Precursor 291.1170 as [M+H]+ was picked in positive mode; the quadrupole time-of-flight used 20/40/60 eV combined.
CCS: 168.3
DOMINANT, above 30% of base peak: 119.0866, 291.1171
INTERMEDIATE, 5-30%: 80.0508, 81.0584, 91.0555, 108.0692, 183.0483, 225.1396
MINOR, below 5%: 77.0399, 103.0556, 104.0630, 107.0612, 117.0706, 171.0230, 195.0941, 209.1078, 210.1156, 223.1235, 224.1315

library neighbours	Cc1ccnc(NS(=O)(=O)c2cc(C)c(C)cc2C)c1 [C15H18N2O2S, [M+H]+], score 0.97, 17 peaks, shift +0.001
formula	C15H18N2O2S
fragments	183.0483 C9H11O2S+; 119.0866 C9H11+; 117.0706 C9H9+; 108.0692 C6H8N2+; 104.0630 C8H8+; 103.0556 C8H7+; 80.0508 C5H6N+
diagnostic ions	77.0399 = phenyl
smiles	Cc1ccnc(NS(=O)(=O)c2ccc(C)c(C)c2C)c1
